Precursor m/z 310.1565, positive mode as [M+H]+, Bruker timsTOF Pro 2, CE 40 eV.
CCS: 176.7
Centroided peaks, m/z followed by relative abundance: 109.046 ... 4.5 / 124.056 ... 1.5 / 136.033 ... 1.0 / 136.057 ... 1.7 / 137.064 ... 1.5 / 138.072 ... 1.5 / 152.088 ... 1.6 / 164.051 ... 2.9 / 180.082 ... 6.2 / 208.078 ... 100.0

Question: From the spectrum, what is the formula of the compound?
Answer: C15H20FN3O3
Question: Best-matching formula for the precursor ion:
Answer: C15H21FN3O3+
Question: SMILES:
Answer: CC(=O)NCCNC(=O)c1ccc(N2CCOCC2)c(F)c1
Question: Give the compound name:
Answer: N-(2-{[3-fluoro-4-(morpholin-4-yl)phenyl]formamido}ethyl)acetamide
